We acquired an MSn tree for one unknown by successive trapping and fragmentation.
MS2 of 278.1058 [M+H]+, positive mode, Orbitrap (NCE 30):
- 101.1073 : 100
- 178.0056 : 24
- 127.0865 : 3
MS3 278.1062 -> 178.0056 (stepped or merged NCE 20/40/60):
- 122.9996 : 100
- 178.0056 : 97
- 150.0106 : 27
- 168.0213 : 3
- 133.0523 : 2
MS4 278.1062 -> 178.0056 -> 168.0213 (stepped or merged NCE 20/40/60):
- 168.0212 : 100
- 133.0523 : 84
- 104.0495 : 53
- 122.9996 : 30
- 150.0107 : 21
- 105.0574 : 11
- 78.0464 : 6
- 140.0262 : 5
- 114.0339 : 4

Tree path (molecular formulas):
C14H17ClN3O+ -(C5H12N2)-> C9H5ClNO+
Q: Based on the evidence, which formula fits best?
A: C14H16ClN3O
Q: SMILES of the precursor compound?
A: CN1CCN(C(=O)c2cc3cc(Cl)ccc3[nH]2)CC1
